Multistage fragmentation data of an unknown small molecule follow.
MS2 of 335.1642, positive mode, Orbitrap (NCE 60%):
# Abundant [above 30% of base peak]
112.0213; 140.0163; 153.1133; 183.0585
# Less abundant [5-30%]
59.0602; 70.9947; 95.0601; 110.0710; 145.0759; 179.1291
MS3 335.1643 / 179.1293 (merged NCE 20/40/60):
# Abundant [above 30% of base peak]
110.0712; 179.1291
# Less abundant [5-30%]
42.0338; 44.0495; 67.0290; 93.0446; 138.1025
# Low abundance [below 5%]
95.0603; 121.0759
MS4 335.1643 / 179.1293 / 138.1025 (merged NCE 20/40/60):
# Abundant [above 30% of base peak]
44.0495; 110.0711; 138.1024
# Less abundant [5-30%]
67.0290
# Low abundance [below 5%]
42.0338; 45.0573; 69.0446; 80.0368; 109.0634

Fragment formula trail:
C15H23N6OS+, minus C6H8N2OS gives C9H15N4+, minus C2H3N gives C7H12N3+
Which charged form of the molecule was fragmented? [M+H]+. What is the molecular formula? C15H22N6OS. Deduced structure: CCNc1cc(NCCNC(=O)c2sc(C)nc2C)nc(C)n1.
